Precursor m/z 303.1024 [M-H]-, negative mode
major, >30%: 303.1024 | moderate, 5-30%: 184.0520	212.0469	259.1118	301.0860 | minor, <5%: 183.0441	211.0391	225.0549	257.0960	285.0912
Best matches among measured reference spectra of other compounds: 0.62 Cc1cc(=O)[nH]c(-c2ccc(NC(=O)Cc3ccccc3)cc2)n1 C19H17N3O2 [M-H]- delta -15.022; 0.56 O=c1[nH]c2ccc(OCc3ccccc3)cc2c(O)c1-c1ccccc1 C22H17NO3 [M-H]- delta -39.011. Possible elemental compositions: C12H17F5O3 (-0.4 ppm), C20H16O3 (-0.9 ppm), C12H20N2O5S (+1.3 ppm), C11H22ClFO6 (+2.6 ppm); 26 CHNOPSFCl formulas within 5 ppm. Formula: C20H16O3. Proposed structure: Oc1c(Cc2ccccc2)c(O)c2c3c(cccc13)CCC2=O. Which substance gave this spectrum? 2-benzyl-3,9-dihydroxy-7,8-dihydro-1H-phenalen-1-one. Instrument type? Orbitrap ID-X. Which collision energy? NCE 20/60/75 merged.
